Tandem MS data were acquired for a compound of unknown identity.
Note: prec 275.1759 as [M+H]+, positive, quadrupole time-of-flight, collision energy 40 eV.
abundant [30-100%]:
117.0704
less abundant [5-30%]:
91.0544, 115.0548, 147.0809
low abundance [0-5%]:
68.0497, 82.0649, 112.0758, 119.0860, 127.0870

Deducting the [M+H]+ adduct from the precursor gives 275.1759 - 1.0073 = 274.1686 Da.
Neutral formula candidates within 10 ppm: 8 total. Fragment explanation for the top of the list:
C9H22N8S -0.7 ppm, 8%
C16H22N2O2 +1.8 ppm, 98%
C13H23FN2O3 -2.4 ppm, 2%
C11H23ClN6 +4.9 ppm, 1%
C9H19FN8O +7.4 ppm, 23%
best_formula=C16H22N2O2 ppm_error=+1.8 rdbe=7
Peak-by-peak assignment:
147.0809 C10H11O+, loss of C6H12N2O
117.0704 C9H9+, loss of C7H14N2O2
115.0548 C9H7+, loss of C7H16N2O2
91.0544 C7H7+, loss of C9H16N2O2; benzyl/tropylium
Structure: NC(=O)CC1CCN(Cc2cccc3c2CCOC3)C1 (C16H22N2O2).
